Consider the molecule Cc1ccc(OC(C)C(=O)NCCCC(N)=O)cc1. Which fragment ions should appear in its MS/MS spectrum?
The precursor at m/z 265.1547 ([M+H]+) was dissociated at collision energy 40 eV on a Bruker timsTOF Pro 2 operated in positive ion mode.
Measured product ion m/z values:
intense	86.0610, 91.0553, 107.0864, 135.0812
moderate	98.0608, 105.0704, 112.0765, 117.0711, 140.0713
faint	79.0554, 84.0815, 115.0545, 119.0614
